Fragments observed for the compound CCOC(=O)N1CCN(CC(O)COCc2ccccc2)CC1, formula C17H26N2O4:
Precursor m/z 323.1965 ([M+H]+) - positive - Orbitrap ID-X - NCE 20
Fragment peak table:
323.1965:100 91.0542:34 231.1342:16 215.1394:5 171.1130:3 157.0972:2
